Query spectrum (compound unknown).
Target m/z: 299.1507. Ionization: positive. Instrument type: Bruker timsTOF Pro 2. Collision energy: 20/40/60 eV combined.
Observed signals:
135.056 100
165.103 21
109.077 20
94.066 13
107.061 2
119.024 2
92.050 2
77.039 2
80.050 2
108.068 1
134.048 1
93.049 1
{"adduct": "[M+H-NH3]+", "formula": "C16H21N5O2", "smiles": "COc1ccc(CN2CC(C(N)=O)C(c3cnn(C)c3)C2)cn1"}
